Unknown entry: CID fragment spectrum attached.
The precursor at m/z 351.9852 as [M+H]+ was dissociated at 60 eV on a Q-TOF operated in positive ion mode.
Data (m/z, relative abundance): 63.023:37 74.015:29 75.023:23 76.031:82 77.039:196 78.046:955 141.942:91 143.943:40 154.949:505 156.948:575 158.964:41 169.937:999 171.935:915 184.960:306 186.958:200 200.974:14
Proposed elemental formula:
C11H14BrNO5S
Give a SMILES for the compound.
COc1cc(Br)cc(S(=O)(=O)N(C)CCC(=O)O)c1
